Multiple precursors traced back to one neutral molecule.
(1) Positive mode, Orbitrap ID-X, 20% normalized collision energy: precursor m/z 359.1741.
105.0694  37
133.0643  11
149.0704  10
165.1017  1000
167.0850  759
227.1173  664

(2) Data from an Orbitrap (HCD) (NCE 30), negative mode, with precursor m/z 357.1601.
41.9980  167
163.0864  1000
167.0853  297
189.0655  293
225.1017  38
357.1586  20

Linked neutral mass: 358.1668 from 359.1741 as [M+H]+; 358.1674 from 357.1601 as [M-H]-
Which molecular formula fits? C23H22N2O2. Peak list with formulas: from the [M-H]- precursor, 225.1017 C14H13N2O-, 189.0655 C10H9N2O2-, 167.0853 C13H11-, 163.0864 C9H11N2O-, 41.9980 CNO-. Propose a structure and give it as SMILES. O=C(CCc1ccccc1)NNC(=O)C(c1ccccc1)c1ccccc1.
